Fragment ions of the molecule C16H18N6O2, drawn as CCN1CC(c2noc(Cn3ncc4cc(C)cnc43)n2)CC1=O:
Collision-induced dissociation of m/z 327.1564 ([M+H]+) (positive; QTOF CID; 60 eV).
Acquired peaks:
[90.0347,11%]
[92.0503,50%] C6H6N+
[117.0512,24%]
[118.0602,14%]
[119.0609,48%]
[134.0717,14%] C7H8N3+
[145.0639,11%]
[146.0716,100%] C8H8N3+
